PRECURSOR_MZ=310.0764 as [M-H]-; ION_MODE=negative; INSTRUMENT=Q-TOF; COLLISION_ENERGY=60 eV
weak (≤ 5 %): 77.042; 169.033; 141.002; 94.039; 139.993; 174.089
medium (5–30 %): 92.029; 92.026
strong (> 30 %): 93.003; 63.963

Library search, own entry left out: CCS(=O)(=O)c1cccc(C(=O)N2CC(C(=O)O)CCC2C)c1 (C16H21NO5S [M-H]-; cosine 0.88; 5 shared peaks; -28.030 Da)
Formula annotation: C14H17NO5S
Elemental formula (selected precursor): C14H16NO5S-
Annotated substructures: carboxylic acid, amide, sulfone, benzene ring
Output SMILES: CCS(=O)(=O)c1cccc(C(=O)NC2CC(C(=O)O)C2)c1
